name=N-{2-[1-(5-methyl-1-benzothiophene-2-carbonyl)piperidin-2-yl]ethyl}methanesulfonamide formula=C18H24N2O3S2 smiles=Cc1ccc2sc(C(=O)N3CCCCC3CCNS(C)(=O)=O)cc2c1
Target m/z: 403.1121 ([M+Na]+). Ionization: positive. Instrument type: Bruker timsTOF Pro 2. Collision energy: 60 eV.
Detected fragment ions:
mz,intensity,formula
84.083,6,
96.067,5,
144.055,4,C8H9NaO+
147.027,3,
175.021,100,C10H7OS+
177.019,3,
191.042,4,
286.125,3,C17H20NOS+
